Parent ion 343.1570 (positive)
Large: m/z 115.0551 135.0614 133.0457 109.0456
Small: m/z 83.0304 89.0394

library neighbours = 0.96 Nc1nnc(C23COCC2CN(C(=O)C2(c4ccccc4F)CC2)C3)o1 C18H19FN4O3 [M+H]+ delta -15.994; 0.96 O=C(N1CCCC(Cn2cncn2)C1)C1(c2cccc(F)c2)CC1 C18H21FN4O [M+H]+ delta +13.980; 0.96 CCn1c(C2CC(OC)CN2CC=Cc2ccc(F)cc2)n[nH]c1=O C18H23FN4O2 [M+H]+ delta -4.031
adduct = [M+H]+
candidate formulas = C18H19FN4O2 (+1.5 ppm), C14H28Cl2N2O3 (+5.9 ppm), C13H17F3N8 (-9.1 ppm); 56 CHNOPSFCl formulas within 10 ppm
formula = C18H19FN4O2
fragments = 135.0614 C9H8F+; 133.0457 C9H6F+; 109.0456 C7H6F+
groups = amide, benzene ring, pyrrolidine, pyrimidine, aryl fluoride
smiles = Nc1nc(O)cc(C2CCN(C(=O)C3(c4ccccc4F)CC3)C2)n1
instrument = Bruker timsTOF Pro 2
collision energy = 60 eV
ccs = 174.8
